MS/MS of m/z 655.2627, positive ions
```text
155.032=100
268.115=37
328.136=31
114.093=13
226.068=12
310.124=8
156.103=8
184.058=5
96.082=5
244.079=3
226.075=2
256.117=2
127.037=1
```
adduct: [2M+H]+
formula: C16H19F2NO4
precursor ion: C32H39F4N2O8+
fragments: 156.103 C8H14NO2+; 114.093 C6H12NO+; 96.082 C6H10N+
smiles: Cc1cc(F)c(C(=O)N(CCC(=O)O)CC2CCCO2)cc1F
name: 3-[1-(2,5-difluoro-4-methylphenyl)-N-[(oxolan-2-yl)methyl]formamido]propanoic acid
instrument: Bruker timsTOF Pro 2
collision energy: 60 eV
ccs: 242.1
